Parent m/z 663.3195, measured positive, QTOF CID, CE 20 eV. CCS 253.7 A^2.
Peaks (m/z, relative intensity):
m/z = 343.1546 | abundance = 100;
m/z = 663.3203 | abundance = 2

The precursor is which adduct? [2M+Na]+
How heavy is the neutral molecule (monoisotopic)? 320.1649
Proposed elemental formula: C16H21FN4O2
Sum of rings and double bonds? 8
